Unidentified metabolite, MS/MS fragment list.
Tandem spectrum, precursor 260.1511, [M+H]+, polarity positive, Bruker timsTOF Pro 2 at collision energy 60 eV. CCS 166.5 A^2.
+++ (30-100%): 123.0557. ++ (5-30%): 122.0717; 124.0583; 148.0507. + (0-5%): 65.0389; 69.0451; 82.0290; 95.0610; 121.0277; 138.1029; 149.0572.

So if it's [M+H]+, the molecule itself is 260.1511 - 1.0073 = 259.1438 Da.
8 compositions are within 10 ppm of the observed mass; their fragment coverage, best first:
C13H17N5O +2.0 ppm, 94%
C10H18FN5O2 -2.4 ppm, 85%
C11H22N3O2P -4.4 ppm, 85%
C12H21NO5 +7.1 ppm, 11%
Consensus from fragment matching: C13H17N5O (+2.0 ppm error, RDBE 8).
Explained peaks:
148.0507 C7H6N3O+, loss of C6H12N2
123.0557 C6H7N2O+, loss of C7H11N3
122.0717 C6H8N3+, loss of C7H10N2O
95.0610 C5H7N2+, loss of C8H11N3O
Matched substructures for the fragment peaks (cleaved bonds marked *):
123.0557 *C(=O)c1cnn(C)c1C
95.0610 *c1cnn(C)c1C
Formula C13H17N5O - structure Cc1c(C(=O)Nc2cnc(C(C)C)nc2)cnn1C.
